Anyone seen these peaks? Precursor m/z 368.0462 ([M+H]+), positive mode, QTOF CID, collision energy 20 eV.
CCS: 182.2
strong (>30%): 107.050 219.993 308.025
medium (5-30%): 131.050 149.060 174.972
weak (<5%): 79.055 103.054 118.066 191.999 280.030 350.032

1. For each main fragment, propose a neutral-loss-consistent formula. 308.025 C15H12Cl2NO2+, 219.993 C8H8Cl2NO2+, 149.060 C9H9O2+, 131.050 C9H7O+, 107.050 C7H7O+
2. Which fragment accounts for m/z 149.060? C9H9O2+
3. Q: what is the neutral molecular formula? C17H15Cl2NO4
4. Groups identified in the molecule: carboxylic acid, amide, benzene ring, aryl chloride
5. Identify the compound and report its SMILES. Clc1ccc(OCC(=O)NC(CC(=O)O)c2ccccc2)c(Cl)c1
